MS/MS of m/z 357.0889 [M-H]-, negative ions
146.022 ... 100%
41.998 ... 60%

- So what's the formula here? C16H17F3N2O2S
- Marker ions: 41.998 = cyanate
- What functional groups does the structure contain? amide, alcohol, pyridine, thiophene, trifluoromethyl
- Structure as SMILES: O=C(NCCC(CCO)c1cccs1)c1ccc(C(F)(F)F)nc1
- Instrument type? Orbitrap ID-X
- CE: 45% (normalized)
